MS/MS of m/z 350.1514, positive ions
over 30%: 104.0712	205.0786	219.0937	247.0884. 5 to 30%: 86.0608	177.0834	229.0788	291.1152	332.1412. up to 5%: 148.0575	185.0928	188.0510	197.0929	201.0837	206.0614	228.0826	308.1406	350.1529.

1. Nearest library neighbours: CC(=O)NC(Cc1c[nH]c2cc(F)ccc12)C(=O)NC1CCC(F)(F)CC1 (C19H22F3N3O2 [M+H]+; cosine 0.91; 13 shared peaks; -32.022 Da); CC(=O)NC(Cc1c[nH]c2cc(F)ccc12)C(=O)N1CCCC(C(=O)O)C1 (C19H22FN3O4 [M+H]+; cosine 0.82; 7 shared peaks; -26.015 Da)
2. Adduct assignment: [M+H]+
3. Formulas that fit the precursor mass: C17H26ClF2NS (-0.4 ppm), C17H20FN3O4 (+1.0 ppm), C12H20F5N3O3 (+4.7 ppm); 60 CHNOPSFCl formulas within 10 ppm
4. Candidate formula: C17H20FN3O4
5. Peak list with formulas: 247.0884 C13H12FN2O2+; 219.0937 C12H12FN2O+; 205.0786 C11H10FN2O+; 177.0834 C10H10FN2+; 104.0712 C4H10NO2+
6. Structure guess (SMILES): CC(=O)NC(Cc1c[nH]c2cc(F)ccc12)C(=O)NCC(C)C(=O)O
7. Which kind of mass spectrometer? Bruker timsTOF Pro 2
8. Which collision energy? 20 eV
9. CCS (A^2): 178.3
